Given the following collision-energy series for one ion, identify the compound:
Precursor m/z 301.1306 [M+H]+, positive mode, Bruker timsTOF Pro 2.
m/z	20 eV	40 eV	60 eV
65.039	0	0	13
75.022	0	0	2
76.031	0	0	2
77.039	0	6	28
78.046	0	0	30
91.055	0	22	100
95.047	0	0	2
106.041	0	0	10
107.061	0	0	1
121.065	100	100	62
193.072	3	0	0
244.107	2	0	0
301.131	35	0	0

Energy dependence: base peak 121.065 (C8H9O+) at low CE -> 91.055 (C7H7+) at high CE.
{"formula": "C15H16N4O3", "class": "Imidazopyrimidines", "smiles": "COc1cccc(Cn2cnc3c2c(=O)n(C)c(=O)n3C)c1"}
